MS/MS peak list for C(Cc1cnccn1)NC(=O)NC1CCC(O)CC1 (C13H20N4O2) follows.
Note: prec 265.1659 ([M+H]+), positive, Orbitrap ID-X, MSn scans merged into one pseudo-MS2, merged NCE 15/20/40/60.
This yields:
52.0182|12 53.0386|4 68.0494|5 80.0495|5 81.0699|13 95.0604|48 97.0396|9 107.0604|67
116.1070|18 124.0870|100 150.0662|46 265.1661|24
